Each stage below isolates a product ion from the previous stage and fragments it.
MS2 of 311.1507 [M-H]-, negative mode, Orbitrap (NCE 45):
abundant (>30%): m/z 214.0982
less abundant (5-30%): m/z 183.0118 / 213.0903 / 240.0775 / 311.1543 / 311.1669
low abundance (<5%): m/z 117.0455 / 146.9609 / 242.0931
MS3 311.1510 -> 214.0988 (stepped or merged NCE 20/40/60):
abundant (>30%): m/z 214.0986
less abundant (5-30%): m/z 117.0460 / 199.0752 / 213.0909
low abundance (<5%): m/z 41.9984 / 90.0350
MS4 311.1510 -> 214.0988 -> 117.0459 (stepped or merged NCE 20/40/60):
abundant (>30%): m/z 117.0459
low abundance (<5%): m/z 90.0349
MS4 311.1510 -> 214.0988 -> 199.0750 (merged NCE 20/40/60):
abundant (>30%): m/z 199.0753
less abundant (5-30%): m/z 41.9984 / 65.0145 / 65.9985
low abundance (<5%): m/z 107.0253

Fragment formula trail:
C17H19N4O2- -(C5H7NO)-> C12H12N3O- -(C5H7NO)-> C7H5N2-
C17H19N4O2- -(C5H7NO)-> C12H12N3O- -(CH3)-> C11H9N3O-
Assigned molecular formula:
C17H20N4O2
Which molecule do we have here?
N-[3-(4-ethyl-6-oxo-1,6-dihydropyrimidin-2-yl)phenyl]pyrrolidine-2-carboxamide
Propose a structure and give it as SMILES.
CCc1cc(=O)nc(-c2cccc(NC(=O)C3CCCN3)c2)[nH]1
